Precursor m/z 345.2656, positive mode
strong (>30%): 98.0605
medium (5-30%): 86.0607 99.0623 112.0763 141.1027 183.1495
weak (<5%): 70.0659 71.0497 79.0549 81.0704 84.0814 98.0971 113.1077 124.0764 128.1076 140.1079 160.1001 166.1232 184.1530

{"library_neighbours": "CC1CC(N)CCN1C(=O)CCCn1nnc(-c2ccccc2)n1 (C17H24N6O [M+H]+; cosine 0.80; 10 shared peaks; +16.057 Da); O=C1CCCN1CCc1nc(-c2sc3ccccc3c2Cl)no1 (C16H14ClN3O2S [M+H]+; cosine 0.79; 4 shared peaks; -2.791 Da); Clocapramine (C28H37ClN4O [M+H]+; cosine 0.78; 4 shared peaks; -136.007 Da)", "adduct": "[M+H]+", "neutral_mass": "344.2576", "candidate_formulas": "C20H32N4O (+2.1 ppm), C18H37N2O2P (-2.7 ppm), C15H32F4N4 (+5.8 ppm); 11 CHNOPSFCl formulas within 10 ppm", "formula": "C20H32N4O", "fragments": "183.1495 C10H19N2O+, 160.1001 C10H12N2+, 141.1027 C7H13N2O+, 128.1076 C7H14NO+, 112.0763 C6H10NO+, 98.0605 C5H8NO+, 86.0607 C4H8NO+, 84.0814 C5H10N+", "smiles": "C1CN(CCCC(=O)N2CCC(N)CC2C)CCN1c1ccccc1", "instrument": "Bruker timsTOF Pro 2", "collision_energy": "60 eV", "ccs": "193.6"}
